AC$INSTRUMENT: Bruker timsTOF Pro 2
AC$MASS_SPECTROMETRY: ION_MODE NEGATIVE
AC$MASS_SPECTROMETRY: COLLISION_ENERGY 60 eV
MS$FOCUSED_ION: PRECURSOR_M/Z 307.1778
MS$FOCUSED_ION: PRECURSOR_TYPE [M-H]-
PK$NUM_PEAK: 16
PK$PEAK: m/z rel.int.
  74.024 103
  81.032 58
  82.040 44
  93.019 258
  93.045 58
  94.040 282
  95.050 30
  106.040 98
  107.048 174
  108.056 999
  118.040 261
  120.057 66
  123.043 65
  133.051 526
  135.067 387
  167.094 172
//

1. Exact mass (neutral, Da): 308.1848
2. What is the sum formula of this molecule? C15H24N4O3
3. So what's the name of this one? 2-(cyclohexyloxy)-1-[(2S,4R)-4-methoxy-2-(1H-1,2,4-triazol-5-yl)pyrrolidin-1-yl]ethan-1-one
4. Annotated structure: C1(OCC(=O)N2CC(OC)CC2c2ncn[nH]2)CCCCC1
